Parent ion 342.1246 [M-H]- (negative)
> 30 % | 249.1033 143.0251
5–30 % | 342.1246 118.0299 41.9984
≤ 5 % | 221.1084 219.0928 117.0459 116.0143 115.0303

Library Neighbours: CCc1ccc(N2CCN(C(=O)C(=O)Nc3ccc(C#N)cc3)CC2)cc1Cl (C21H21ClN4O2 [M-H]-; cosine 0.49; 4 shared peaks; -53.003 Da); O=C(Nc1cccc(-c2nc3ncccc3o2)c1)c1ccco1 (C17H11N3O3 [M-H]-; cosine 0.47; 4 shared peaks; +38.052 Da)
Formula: C21H17N3O2
Fragments: 118.0299 C7H4NO-; 41.9984 CNO-
Groups: amide, benzene ring, pyridine
Smiles: Cc1cc(C)cc(C(=O)Nc2ccc(-c3nc4ncccc4o3)cc2)c1
Instrument: Orbitrap ID-X, MSn scans merged into one pseudo-MS2
Collision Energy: NCE 20/40/60 merged
